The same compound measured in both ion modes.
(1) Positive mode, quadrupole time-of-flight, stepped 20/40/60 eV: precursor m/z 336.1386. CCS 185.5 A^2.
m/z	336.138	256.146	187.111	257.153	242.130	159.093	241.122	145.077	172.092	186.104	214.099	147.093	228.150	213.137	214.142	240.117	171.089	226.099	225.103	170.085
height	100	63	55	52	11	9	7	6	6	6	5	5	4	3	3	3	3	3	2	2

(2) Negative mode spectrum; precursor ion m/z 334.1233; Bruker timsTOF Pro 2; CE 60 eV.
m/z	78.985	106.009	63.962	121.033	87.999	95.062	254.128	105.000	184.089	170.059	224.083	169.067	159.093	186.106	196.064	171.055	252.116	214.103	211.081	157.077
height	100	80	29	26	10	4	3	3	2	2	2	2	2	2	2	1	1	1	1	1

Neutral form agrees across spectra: 335.1313 from 336.1386 as [M+H]+, 335.1306 from 334.1233 as [M-H]-.
formula	C16H21N3O3S
fragments	from the [M-H]- precursor, 254.128 C15H16N3O-, 121.033 C4H9O2S-, 95.062 C5H7N2-, 78.985 CH3O2S-, 63.962 O2S-
smiles	n1c(C)cc(C)n1-c1cccc(NC(=O)C(C)(C)S(C)(=O)=O)c1
